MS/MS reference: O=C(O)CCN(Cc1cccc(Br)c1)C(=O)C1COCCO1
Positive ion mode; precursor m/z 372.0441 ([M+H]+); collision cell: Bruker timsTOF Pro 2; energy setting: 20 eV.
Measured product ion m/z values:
87.045	3	C4H7O2+
144.066	4	C6H10NO3+
168.965	100	C7H6Br+
186.077	34	C8H12NO4+
197.992	7	C8H9BrN+
258.013	7	C10H13BrNO2+
312.024	3	C13H15BrNO3+
354.034	10	C15H17BrNO4+
372.045	18	C15H19BrNO5+
